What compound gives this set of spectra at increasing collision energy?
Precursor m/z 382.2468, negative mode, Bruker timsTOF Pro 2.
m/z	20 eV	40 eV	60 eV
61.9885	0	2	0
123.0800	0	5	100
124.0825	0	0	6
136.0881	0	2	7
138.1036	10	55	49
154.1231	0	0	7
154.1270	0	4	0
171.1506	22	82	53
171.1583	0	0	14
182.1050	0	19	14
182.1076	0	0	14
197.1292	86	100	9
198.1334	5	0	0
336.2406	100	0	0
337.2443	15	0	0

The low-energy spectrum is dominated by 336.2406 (C17H30N5O2-), the high-energy spectrum by 123.0800 (C8H11O-).
{"adduct": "[M+HCOO]-", "fragments": "336.2406 C17H30N5O2-, 197.1292 C10H17N2O2-, 171.1506 C9H19N2O-, 138.1036 C7H12N3-, 123.0800 C8H11O-", "formula": "C17H31N5O2", "smiles": "CCCc1cc(NC(=O)NC(C)(C)C(=O)NCC(C)(C)C)n(C)n1"}
